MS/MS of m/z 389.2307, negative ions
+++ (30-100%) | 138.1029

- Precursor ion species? [M+HCOO]-
- State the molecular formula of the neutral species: C18H28N6O
- What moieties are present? urea, pyrazole, pyrimidine
- Compound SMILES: Cc1nccc(CNC(=O)Nc2cc(C(C)(C)C)nn2C(C)(C)C)n1
- Which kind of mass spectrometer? Orbitrap ID-X
- CE: NCE 60%
